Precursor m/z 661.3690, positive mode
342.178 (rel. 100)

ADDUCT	[2M+Na]+
NEUTRAL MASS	319.1896
FORMULA	C17H25N3O3
FRAGMENTS	342.178 C17H25N3NaO3+
RDBE	7
INSTRUMENT	Bruker timsTOF Pro 2
COLLISION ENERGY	40 eV
CCS	251.1
